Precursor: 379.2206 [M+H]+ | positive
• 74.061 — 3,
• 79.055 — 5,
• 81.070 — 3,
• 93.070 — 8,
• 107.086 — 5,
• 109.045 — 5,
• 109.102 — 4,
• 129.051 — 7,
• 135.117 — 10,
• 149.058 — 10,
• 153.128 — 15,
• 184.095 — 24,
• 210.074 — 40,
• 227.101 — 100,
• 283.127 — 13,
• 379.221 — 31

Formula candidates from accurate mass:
C18H29F3N2O3 (+0.8 ppm), C23H32ClFO (+2.0 ppm), C16H26F4N6 (-5.8 ppm), C17H35N2O3PS (+7.2 ppm); 47 CHNOPSFCl formulas within 10 ppm
Formula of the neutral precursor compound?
C18H29F3N2O3
Interpreted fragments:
227.101 C8H14F3N2O2+, 210.074 C8H11F3NO2+, 184.095 C7H13F3NO+
Structure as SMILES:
C(F)(F)(F)C(O)C1CCCN(C(=O)NC2CCOC3(CCCCC3)C2)C1
MS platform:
Bruker timsTOF Pro 2
Which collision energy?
20/40/60 eV combined
Collision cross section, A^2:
185.8
